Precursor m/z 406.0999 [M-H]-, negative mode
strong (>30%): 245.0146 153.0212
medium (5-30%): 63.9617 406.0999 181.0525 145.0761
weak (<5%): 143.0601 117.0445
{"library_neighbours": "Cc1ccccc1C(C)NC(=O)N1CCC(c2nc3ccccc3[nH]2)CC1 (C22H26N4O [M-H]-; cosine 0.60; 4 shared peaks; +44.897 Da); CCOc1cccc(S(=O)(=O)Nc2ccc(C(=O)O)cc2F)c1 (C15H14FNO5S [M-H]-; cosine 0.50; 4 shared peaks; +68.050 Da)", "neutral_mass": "407.1070", "candidate_formulas": "C19H22ClN3O3S (+0.3 ppm), C11H24Cl2FN7O2S (-0.4 ppm), C27H18ClNO (-1.3 ppm), C15H21NO12 (+2.0 ppm), C14H17ClF3N7O2 (-3.1 ppm); 89 CHNOPSFCl formulas within 5 ppm", "formula": "C19H22ClN3O3S", "smiles": "O=C(NCCCc1ccccc1)Nc1ccc(Cl)c(N2CCCS2(=O)=O)c1", "instrument": "Orbitrap ID-X", "collision_energy": "merged NCE 20/30/60"}
